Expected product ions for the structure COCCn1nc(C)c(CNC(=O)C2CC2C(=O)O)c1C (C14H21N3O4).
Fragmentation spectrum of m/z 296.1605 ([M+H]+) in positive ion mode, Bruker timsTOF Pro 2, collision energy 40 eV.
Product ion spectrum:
94.0656 : 3.7% [C6H8N+];
97.0757 : 2.5% [C5H9N2+];
108.0812 : 2.3% [C7H10N+];
109.0763 : 81.7% [C6H9N2+];
113.0234 : 6.3% [C5H5O3+];
123.0922 : 19.0% [C7H11N2+];
135.0921 : 37.8% [C8H11N2+];
155.1180 : 9.6% [C8H15N2O+];
167.1183 : 100.0% [C9H15N2O+]
CCS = 174.2
